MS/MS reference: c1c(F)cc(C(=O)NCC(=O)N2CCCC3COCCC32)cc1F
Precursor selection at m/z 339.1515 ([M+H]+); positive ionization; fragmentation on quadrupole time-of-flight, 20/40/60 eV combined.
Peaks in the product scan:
79.054,3 <C6H7+>; 96.081,5 <C6H10N+>; 113.020,22 <C6H3F2+>; 124.113,4 <C8H14N+>; 141.015,78 <C7H3F2O+>; 142.124,100 <C8H16NO+>; 170.042,10 <C8H6F2NO+>; 198.036,8 <C9H6F2NO2+>; 339.152,13 <C17H21F2N2O3+>
CCS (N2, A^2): 181.7
